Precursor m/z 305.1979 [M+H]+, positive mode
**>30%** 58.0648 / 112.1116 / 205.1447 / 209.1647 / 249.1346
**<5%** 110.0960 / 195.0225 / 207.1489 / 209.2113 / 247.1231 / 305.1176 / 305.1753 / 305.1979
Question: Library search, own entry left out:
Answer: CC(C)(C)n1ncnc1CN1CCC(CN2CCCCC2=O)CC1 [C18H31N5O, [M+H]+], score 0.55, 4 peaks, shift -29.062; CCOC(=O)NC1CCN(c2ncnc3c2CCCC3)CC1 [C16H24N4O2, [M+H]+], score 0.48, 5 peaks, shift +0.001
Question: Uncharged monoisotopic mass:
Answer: 304.1899
Question: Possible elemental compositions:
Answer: C9H24N10S (0.0 ppm), C13H25FN4O3 (-1.5 ppm), C16H24N4O2 (+2.3 ppm), C15H29ClN2O2 (-3.7 ppm), C16H32OS2 (+3.8 ppm); 6 CHNOPSFCl formulas within 5 ppm
Question: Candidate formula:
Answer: C16H24N4O2
Question: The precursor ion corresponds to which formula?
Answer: C16H25N4O2+
Question: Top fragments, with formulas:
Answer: 249.1346 C12H17N4O2+; 209.1647 C12H21N2O+; 205.1447 C11H17N4+
Question: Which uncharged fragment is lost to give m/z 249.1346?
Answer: C4H8
Question: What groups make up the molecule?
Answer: lactam, tertiary amine, piperidine, pyrimidine
Question: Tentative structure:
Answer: CN1CC(CN2CCCC(COc3ncccn3)C2)CC1=O
Question: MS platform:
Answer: Orbitrap ID-X
Question: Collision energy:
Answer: NCE 30
